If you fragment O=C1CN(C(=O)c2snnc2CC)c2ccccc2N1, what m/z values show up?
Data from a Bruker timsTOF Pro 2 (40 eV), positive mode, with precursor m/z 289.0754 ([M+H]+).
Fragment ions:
70.996 4; 85.011 4; 92.050 5; 113.006 2; 115.033 6; 119.061 89; 129.045 2; 147.056 100; 213.067 4; 259.054 4
CCS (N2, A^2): 163.6
